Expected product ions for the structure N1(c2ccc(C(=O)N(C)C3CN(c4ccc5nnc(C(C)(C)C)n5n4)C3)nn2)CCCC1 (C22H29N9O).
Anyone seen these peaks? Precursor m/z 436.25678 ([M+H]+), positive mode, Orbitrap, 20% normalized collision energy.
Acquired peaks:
**INTENSE, above 30% of base peak** 233.13974 [C12H17N4O+] 205.13220 [C10H15N5+] 436.25629 [C22H30N9O+] 204.12448 [C10H14N5+]
**MODERATE, 5-30%** 340.18786 245.13967 [C13H17N4O+] 231.12421 [C12H15N4O+] 177.11381 [C9H13N4+] 273.14599 [C13H17N6O+]
**FAINT, below 5%** 164.11827 232.13196 230.13995 [C12H16N5+] 285.14554 [C14H17N6O+] 237.12205
